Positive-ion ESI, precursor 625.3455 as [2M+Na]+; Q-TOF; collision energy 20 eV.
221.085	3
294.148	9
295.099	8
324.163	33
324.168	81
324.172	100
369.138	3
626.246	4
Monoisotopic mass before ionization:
301.1790
Determine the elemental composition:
C17H23N3O2
Best-matching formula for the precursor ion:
C34H46N6NaO4+
Which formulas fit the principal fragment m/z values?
324.168 C17H23N3NaO2+
